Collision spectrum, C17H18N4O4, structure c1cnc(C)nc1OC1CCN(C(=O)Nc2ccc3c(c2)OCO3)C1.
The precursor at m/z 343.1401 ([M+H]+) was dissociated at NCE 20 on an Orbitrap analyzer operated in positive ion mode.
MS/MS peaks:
70.0650 56 C4H8N+
111.0552 21 C5H7N2O+
206.0926 4 C10H12N3O2+
233.0923 100 C12H13N2O3+
343.1396 4 C17H19N4O4+
